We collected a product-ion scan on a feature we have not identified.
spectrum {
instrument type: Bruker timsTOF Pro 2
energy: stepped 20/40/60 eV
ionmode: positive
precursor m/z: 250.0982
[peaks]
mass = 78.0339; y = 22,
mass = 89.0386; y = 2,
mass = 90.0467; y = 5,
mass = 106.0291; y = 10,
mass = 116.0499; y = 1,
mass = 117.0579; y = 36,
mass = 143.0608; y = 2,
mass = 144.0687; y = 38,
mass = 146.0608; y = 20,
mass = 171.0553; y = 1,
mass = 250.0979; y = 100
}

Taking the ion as [M+H]+, the neutral mass is 250.0982 - 1.0073 = 249.0909 Da.
14 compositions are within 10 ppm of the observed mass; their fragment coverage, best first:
C12H12FN3O2 -1.7 ppm, 100%
C15H11N3O +2.9 ppm, 100%
C7H13ClFN7 +1.7 ppm, 98%
C8H8FN9 +9.0 ppm, 78%
Tie-break: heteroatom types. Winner C15H11N3O (+2.9 ppm, RDBE 12); runner-up C12H12FN3O2 needs more element kinds.
Going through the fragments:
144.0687 C9H8N2+, loss of C6H4NO
106.0291 C6H4NO+, loss of C9H8N2
78.0339 C5H4N+, loss of C10H8N2O
Substructures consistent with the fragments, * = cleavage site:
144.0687 *Nc1cccc2ncccc12
106.0291 *C(=O)c1cccnc1
78.0339 *c1cccnc1
With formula C15H11N3O, the structure that explains the spectrum is O=C(Nc1cccc2ncccc12)c1cccnc1.
